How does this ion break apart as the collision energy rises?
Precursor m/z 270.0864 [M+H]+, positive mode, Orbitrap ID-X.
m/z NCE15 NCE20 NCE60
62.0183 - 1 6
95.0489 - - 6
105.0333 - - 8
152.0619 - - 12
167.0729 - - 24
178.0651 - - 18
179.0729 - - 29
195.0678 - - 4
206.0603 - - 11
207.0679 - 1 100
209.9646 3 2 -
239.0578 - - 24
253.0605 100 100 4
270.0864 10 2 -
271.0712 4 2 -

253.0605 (C14H9N2O3+) rules the low-energy spectrum, and 207.0679 (C14H9NO+) rules the high-energy one.
FRAGMENTS	253.0605 C14H9N2O3+; 239.0578 C14H9NO3+; 207.0679 C14H9NO+; 206.0603 C14H8NO+; 179.0729 C13H9N+; 178.0651 C13H8N+
FORMULA	C14H11N3O3
SMILES	O=C1NC(c2ccc([N+](=O)[O-])cc2)Nc2ccccc21
